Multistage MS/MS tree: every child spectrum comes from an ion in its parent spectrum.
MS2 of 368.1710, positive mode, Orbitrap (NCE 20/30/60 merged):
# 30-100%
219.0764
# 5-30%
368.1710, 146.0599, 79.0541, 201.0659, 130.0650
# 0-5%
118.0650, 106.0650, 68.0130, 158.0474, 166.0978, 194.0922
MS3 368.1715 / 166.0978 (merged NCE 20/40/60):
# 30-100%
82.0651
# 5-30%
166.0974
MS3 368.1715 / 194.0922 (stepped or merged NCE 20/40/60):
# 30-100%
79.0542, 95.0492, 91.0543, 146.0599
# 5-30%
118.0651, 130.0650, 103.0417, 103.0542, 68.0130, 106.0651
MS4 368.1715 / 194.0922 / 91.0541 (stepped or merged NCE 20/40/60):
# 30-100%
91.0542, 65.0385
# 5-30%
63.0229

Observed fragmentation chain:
C19H22N5O3+, minus C11H10N2O2 gives C8H12N3O+
C19H22N5O3+, minus C10H10N2O gives C9H12N3O2+, minus C2H5N3O2 gives C7H7+
- Identify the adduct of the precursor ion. [M+H]+
- What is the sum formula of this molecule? C19H21N5O3
- Structural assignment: Cc1ccc(-n2[nH]c(C(=O)N3CCC(c4nc(C)no4)CC3)cc2=O)cc1
